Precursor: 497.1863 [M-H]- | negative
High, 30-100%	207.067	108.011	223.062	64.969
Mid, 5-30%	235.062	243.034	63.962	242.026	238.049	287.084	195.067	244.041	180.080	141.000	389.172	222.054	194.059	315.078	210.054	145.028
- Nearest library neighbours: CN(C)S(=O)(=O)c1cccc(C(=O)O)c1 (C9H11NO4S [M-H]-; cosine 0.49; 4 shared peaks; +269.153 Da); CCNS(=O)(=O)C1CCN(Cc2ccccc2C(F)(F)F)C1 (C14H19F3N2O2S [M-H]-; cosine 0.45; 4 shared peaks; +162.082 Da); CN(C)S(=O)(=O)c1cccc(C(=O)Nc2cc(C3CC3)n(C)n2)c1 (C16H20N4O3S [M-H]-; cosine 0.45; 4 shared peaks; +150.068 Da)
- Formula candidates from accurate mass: C25H30N4O5S (-0.2 ppm), C19H35ClF4N2O4S (-1.3 ppm), C16H30ClF2N10O2P (-2.3 ppm), C18H27F5N8OS (-2.6 ppm); 174 CHNOPSFCl formulas within 5 ppm
- Based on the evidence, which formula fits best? C25H30N4O5S
- Which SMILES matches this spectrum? c1ccc(C2C(=C(O)c3ccc(S(=O)(=O)N(C)C)cc3)C(=O)C(=O)N2CCN2CCCCC2)cn1
- Instrument: Orbitrap ID-X
- Which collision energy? NCE 60
